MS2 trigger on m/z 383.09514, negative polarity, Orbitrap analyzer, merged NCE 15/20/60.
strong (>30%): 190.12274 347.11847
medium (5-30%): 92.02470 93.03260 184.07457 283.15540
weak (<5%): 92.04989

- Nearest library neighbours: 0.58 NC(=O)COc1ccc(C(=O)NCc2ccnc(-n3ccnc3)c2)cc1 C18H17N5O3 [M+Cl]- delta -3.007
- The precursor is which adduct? [M+Cl]-
- Formula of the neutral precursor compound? C16H20N4O3S
- For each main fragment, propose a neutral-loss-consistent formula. 347.11847 C16H19N4O3S-; 93.03260 C4H3N3-
- What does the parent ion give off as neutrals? ClH (hydrogen chloride) to 347.11847
- Substance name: 2,2-dimethyl-N-[4-(pyrimidin-2-ylsulfamoyl)phenyl]butanamide
- Inferred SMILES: c1(NS(=O)(=O)c2ccc(NC(=O)C(C)(C)CC)cc2)ncccn1
